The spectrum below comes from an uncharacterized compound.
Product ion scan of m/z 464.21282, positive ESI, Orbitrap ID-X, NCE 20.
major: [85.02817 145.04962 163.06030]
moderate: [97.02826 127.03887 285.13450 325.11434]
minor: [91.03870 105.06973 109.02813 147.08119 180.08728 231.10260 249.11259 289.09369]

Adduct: [M+NH4]+
Neutral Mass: 446.1788
Precursor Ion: C20H34NO11+
Fragments: 325.11434 C12H21O10+; 285.13450 C14H21O6+; 163.06030 C6H11O5+; 145.04962 C6H9O4+; 127.03887 C6H7O3+; 97.02826 C5H5O2+; 85.02817 C4H5O2+
Formula: C20H30O11
Rdbe: 6
Smiles: OCC1OC(OC2C(OCCc3ccccc3)OC(CO)C(O)C2O)C(O)C(O)C1O
Name: Phenethyl sophoroside
